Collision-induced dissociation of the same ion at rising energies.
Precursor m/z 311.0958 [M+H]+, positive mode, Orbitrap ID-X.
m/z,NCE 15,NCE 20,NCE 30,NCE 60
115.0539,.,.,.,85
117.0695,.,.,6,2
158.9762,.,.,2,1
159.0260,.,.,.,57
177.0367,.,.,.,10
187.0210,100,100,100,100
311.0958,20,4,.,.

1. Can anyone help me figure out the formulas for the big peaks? 187.0210 C11H7OS+, 159.0260 C10H7S+
2. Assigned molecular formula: C16H14N4OS
3. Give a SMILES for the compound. c1cc(C(=O)N2CC(n3nccn3)C2)ccc1-c1ccsc1
